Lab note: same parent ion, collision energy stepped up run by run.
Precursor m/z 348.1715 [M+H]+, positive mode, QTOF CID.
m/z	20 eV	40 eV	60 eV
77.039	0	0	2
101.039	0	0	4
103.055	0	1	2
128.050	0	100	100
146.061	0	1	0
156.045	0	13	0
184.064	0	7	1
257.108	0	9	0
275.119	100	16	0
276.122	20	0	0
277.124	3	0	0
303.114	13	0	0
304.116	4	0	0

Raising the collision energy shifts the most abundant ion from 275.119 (C18H15N2O+) to 128.050 (C9H6N+).
FRAGMENTS	303.114 C19H15N2O2+; 275.119 C18H15N2O+; 156.045 C10H6NO+; 128.050 C9H6N+
FORMULA	C21H21N3O2
SMILES	C(c1ccccc1)C(NC(=O)c1nccc2ccccc12)C(=O)N(C)C
